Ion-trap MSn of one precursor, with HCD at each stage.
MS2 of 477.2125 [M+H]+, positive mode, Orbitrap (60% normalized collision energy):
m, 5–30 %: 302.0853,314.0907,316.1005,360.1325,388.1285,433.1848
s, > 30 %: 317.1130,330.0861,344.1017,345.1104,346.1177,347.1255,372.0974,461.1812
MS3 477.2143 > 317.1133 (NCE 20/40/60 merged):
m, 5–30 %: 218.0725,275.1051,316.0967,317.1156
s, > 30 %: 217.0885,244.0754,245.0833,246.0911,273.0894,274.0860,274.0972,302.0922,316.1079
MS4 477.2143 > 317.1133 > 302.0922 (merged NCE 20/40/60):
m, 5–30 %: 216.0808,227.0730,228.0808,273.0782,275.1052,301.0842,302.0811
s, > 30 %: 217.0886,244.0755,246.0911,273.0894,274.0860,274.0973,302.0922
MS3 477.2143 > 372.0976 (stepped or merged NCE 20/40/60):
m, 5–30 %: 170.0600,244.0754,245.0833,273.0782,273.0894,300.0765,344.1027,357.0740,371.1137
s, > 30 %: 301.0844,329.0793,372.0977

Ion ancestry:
C26H29N4O5+ -(C5H15NO)-> C21H14N3O4+
Formula	C26H28N4O5
Class	Pyridines and derivatives / Phenylpyridines
Smiles	COCCCNC(=O)c1cc(-c2ccc(OC)c(OC)c2)nc2n[nH]c(-c3ccc(OC)cc3)c12
Name	6-(3,4-dimethoxyphenyl)-3-(4-methoxyphenyl)-N-(3-methoxypropyl)-2H-pyrazolo[3,4-b]pyridine-4-carboxamide
